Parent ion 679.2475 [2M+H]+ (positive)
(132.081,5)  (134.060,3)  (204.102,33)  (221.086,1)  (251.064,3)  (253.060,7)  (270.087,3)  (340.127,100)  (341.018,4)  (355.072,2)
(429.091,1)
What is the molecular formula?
C16H16F3N3O2
Functional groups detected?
amide, alcohol, benzene ring, pyrazole, trifluoromethyl
Which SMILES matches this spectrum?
O=C(NC1CC(O)C1)c1ccc(Cn2ccc(C(F)(F)F)n2)cc1
MS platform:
Bruker timsTOF Pro 2
Which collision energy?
40 eV
Collision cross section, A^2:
240.5
